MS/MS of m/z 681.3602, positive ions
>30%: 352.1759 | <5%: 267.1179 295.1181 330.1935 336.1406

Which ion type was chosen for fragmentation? [2M+Na]+
Top-ranked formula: C17H23N5O2
What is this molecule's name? 2-(dimethylamino)-1-[(2S,4R)-4-methoxy-2-[4-(pyridin-3-yl)-1H-imidazol-2-yl]pyrrolidin-1-yl]ethan-1-one
What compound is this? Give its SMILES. COC1CC(c2nc(-c3cccnc3)c[nH]2)N(C(=O)CN(C)C)C1
MS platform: Bruker timsTOF Pro 2
Energy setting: 60 eV
CCS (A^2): 250.2
